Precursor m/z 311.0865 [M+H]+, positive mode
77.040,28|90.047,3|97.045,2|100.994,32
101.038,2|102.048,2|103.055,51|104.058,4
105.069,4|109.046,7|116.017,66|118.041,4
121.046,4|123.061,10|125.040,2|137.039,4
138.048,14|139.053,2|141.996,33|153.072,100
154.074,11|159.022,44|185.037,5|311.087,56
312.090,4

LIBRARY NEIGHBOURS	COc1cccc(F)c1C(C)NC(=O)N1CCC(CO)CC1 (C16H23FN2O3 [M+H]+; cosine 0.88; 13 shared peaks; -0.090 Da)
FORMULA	C14H15FN2O3S
FRAGMENTS	159.022 C5H7N2O2S+, 153.072 C9H10FO+, 141.996 C5H4NO2S+, 116.017 C4H6NOS+, 103.055 C8H7+
SMILES	COc1cc(C(=O)NC(C)c2c(F)cccc2OC)sn1
INSTRUMENT	Bruker timsTOF Pro 2
COLLISION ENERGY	20/40/60 eV combined
CCS	248.4
